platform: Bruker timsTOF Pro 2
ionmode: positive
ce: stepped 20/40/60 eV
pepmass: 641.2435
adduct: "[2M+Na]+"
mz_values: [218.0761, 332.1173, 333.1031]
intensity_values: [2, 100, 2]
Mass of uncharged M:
309.1277
Molecular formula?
C18H16FN3O
Which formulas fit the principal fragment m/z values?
332.1173 C18H16FN3NaO+
